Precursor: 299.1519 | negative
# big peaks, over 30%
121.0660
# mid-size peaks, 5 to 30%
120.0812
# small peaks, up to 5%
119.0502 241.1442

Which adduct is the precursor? [M-H]-. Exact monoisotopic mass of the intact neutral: 300.1586. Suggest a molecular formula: C16H20N4O2. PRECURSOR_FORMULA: C16H19N4O2-. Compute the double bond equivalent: 9. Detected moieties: amide; benzene ring. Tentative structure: Cc1ccc(OCC(=O)NC2CCc3ncnn3C2)cc1C. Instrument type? Bruker timsTOF Pro 2. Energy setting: 40 eV. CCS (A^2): 175.6.
